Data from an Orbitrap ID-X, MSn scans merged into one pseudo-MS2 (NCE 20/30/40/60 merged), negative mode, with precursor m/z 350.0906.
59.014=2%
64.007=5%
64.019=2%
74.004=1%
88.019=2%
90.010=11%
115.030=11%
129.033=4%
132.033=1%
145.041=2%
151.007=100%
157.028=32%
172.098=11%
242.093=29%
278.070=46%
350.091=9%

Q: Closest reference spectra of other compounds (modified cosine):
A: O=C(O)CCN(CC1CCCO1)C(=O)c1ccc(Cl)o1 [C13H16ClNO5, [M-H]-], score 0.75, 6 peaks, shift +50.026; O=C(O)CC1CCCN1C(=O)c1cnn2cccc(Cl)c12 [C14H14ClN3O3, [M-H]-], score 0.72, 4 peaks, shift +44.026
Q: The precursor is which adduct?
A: [M-H]-
Q: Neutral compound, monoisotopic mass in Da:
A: 351.0986
Q: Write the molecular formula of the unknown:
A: C16H18ClN3O4
Q: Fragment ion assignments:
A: 278.070 C13H13ClN3O2-, 242.093 C13H12N3O2-, 172.098 C8H14NO3-, 151.007 C7H4ClN2-, 115.030 C7H3N2-
Q: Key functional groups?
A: carboxylic acid, amide, pyridine, pyrazole, aryl chloride
Q: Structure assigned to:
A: 3-(1-{4-chloropyrazolo[1,5-a]pyridin-3-yl}-N-[(oxolan-2-yl)methyl]formamido)propanoic acid
Q: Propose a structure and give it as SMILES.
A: O=C(O)CCN(CC1CCCO1)C(=O)c1cnn2cccc(Cl)c12
